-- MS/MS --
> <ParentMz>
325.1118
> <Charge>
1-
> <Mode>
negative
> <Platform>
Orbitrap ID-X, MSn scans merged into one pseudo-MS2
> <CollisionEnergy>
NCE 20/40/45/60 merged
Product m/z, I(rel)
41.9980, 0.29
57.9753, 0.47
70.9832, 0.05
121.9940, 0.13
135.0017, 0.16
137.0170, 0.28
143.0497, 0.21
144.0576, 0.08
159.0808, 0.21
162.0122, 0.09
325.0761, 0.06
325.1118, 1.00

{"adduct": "[M-H]-", "neutral_mass": "326.1201", "precursor_ion": "C17H17N4OS-", "formula": "C17H18N4OS", "rdbe": "11", "smiles": "Cc1nc2sccn2c1C(=O)NN=Cc1ccc(C(C)C)cc1"}
